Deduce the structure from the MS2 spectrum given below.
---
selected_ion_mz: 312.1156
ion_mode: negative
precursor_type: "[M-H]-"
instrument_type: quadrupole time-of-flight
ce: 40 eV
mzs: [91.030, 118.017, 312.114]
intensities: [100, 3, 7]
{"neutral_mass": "313.1227", "precursor_ion": "C17H15FN3O2-", "fragments": "91.030 C5H3N2-", "formula": "C17H16FN3O2", "rdbe": "11", "groups": "amide, nitrile, benzene ring, aryl fluoride", "smiles": "C1COC(c2ccc(F)cc2)C1CNC(=O)c1c[nH]c(C#N)c1", "name": "5-cyano-N-{[(2R,3S)-2-(4-fluorophenyl)oxolan-3-yl]methyl}-1H-pyrrole-3-carboxamide"}
